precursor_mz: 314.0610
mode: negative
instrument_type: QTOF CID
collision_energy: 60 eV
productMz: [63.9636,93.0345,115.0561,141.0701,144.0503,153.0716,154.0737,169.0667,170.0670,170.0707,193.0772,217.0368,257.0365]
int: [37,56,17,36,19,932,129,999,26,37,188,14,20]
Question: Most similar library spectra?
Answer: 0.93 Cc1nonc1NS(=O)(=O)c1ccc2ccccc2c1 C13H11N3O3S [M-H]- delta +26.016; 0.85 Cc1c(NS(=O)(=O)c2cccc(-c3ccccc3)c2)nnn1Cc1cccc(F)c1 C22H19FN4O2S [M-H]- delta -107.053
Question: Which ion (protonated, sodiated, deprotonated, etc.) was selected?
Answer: [M-H]-
Question: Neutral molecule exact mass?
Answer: 315.0678
Question: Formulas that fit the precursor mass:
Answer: C15H11ClFN5 (-1.3 ppm), C15H13N3O3S (+1.6 ppm), C12H11F6NO2 (-3.6 ppm), C10H14ClN7OS (+4.3 ppm), C15H10FN3O4 (+8.7 ppm); 62 CHNOPSFCl formulas within 10 ppm
Question: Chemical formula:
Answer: C15H13N3O3S
Question: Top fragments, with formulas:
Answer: 153.0716 C12H9-, 63.9636 O2S-
Question: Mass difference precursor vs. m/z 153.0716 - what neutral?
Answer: C3H3N3O3S
Question: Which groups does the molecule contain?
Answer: sulfonamide, benzene ring
Question: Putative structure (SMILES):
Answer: Cc1nc(NS(=O)(=O)c2ccc(-c3ccccc3)cc2)no1
Question: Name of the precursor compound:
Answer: N-(5-methyl-1,2,4-oxadiazol-3-yl)-[1,1'-biphenyl]-4-sulfonamide
